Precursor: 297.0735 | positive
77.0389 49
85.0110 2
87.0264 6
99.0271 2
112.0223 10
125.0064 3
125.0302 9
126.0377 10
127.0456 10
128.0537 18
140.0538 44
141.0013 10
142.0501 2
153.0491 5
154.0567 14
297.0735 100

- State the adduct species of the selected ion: [M+H]+
- Formula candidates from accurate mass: C11H21O3PS2 (-2.5 ppm), C13H16N2O2S2 (+3.1 ppm), C11H18FO4PS (+5.0 ppm); 59 CHNOPSFCl formulas within 10 ppm
- Elemental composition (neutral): C13H16N2O2S2
- Exercise: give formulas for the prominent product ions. 154.0567 C7H10N2S+; 140.0538 C7H10NS+; 128.0537 C6H10NS+; 126.0377 C6H8NS+; 77.0389 C6H5+
- Class-specific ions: 77.0389 = phenyl
- Which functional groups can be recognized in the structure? sulfonamide, benzene ring, thiazole
- Structure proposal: CCc1cnc(CCNS(=O)(=O)c2ccccc2)s1
- Identify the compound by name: N-[2-(5-ethyl-1,3-thiazol-2-yl)ethyl]benzenesulfonamide
- Instrument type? Bruker timsTOF Pro 2
- Which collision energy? 20/40/60 eV combined
- CCS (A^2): 164.3
